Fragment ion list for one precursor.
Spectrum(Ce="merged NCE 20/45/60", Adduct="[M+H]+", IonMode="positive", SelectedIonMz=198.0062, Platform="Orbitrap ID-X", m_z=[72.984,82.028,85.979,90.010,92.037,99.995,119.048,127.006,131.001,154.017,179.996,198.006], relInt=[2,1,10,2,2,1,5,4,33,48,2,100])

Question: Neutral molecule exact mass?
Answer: 196.9992
Question: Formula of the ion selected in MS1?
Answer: C7H5ClN3O2+
Question: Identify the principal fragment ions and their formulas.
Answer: 154.017 C6H5ClN3+; 119.048 C6H5N3+
Question: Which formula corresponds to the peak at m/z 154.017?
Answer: C6H5ClN3+
Question: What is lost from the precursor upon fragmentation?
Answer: CO2 (carbon dioxide) to 154.017
Question: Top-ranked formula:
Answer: C7H4ClN3O2
Question: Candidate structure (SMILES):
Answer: n12cc(Cl)cnc1ncc2C(=O)O
